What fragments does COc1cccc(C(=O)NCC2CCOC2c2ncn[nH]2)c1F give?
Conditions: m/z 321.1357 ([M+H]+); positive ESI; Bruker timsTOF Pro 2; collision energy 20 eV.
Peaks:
strong (>30%): 140.0825 152.0825 321.1360 [C15H18FN4O3+]
medium (5-30%): 122.0720 153.0354 [C8H6FO2+]
weak (<5%): 134.0718 [C7H8N3+] 182.0623 [C9H9FNO2+] 291.1244 [C14H16FN4O2+] 303.1248 [C15H16FN4O2+]
CCS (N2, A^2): 173.0
